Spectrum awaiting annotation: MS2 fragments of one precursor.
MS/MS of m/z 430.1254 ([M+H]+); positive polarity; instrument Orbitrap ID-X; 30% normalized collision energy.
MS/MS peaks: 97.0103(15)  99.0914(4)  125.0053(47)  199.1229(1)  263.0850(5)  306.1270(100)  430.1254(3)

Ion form [M+H]+; neutral M computed as 430.1254 - 1.0073 = 429.1181.
The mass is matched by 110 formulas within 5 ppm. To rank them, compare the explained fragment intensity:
C21H23N3O3S2 +0.1 ppm, 100%
C12H25FN7O3PS2 -0.2 ppm, 100%
C19H17F2N7OS -0.5 ppm, 100%
C13H19N9O6S +0.5 ppm, 100%
Equal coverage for C21H23N3O3S2 and C13H19N9O6S in the MS/MS; the formula we report is C21H23N3O3S2 (+0.1 ppm, RDBE 12).
How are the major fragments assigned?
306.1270 C15H20N3O2S+, loss of C6H4OS
263.0850 C13H15N2O2S+, loss of C8H9NOS
125.0053 C6H5OS+, loss of C15H19N3O2S
99.0914 C5H11N2+, loss of C16H13NO3S2
97.0103 C5H5S+, loss of C16H19N3O3S
Assign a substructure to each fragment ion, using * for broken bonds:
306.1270 *N1CCCN(C2=NS(=O)(=O)C(c3ccccc3)=C2C)CC1
125.0053 *C(=O)Cc1cccs1
99.0914 *N1CCCN(*)CC1
97.0103 *Cc1cccs1
The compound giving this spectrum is 1-[4-(4-METHYL-1,1-DIOXIDO-5-PHENYL-3-ISOTHIAZOLYL)-1,4-DIAZEPAN-1-YL]-2-(2-THIENYL)ETHANONE, C21H23N3O3S2, SMILES CC1=C(c2ccccc2)S(=O)(=O)N=C1N1CCCN(C(=O)Cc2cccs2)CC1.
